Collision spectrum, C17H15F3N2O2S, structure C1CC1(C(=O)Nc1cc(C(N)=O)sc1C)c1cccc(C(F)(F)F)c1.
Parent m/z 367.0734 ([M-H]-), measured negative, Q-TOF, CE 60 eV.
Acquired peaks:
mz_values: [125.0391,138.0017,145.0261,145.0451,169.0284,185.0205,169.0243,181.0287,165.0521,97.0145,111.0140,150.0017]
intensity_values: [100,85,35,30,18,11,10,9,6,5,5,5]
